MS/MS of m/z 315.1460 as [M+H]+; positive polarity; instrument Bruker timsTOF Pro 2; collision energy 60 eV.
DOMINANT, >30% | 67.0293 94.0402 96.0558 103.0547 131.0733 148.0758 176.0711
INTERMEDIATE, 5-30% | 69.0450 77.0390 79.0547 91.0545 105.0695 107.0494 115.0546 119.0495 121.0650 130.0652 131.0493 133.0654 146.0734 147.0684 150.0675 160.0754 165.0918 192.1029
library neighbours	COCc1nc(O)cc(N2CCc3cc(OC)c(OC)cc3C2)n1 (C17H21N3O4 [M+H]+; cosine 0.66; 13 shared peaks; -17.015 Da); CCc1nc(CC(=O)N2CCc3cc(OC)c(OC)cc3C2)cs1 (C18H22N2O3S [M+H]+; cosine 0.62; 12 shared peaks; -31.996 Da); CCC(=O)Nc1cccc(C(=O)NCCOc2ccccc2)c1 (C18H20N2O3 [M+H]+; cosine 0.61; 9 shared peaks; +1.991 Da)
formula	C16H18N4O3
precursor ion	C16H19N4O3+
fragments	176.0711 C10H10NO2+, 148.0758 C9H10NO+, 94.0402 C4H4N3+
name	3-(6,7-dimethoxy-1,2,3,4-tetrahydroisoquinoline-2-carbonyl)pyrazin-2-amine
smiles	O=C(c1nccnc1N)N1CCc2cc(OC)c(OC)cc2C1
